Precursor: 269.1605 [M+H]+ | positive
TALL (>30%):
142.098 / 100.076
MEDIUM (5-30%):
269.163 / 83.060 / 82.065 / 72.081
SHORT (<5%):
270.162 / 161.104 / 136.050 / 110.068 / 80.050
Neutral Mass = 268.1535
Formula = C12H20N4O3
Fragments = 142.098 C6H12N3O+; 100.076 C5H10NO+; 83.060 C4H7N2+; 82.065 C5H8N+; 72.081 C4H10N+
Smiles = COCCn1cc(NC(=O)C2NCCOC2C)cn1
Instrument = Bruker timsTOF Pro 2
Collision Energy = stepped 20/40/60 eV
Ccs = 186.1
